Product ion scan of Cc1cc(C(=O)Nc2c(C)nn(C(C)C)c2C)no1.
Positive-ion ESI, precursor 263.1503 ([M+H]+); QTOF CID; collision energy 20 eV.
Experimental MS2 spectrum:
strong (>30%): 221.1046 [C10H13N4O2+] 263.1510 [C13H19N4O2+]
medium (5-30%): 138.0671 [C6H8N3O+] 180.0777
weak (<5%): 110.0723 [C5H8N3+] 180.1142 [C9H14N3O+] 206.0806 [C9H10N4O2+]
